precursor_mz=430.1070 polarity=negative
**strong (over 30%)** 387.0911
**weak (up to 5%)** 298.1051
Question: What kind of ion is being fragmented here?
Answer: [M-H]-
Question: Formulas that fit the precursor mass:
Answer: C19H16F3N7S (+0.6 ppm), C18H26ClF4NS2 (+2.7 ppm), C18H24Cl2FN5S (+6.8 ppm); 232 CHNOPSFCl formulas within 10 ppm
Question: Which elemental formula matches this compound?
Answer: C19H16F3N7S
Question: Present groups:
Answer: thioether, benzene ring, trifluoromethyl
Question: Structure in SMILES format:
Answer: FC(F)(F)c1ccc(-n2nnnc2CSc2nnc(-c3ccccc3C)n2C)cc1
Question: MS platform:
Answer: Bruker timsTOF Pro 2
Question: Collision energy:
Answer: 20 eV
Question: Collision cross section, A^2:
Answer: 209.7
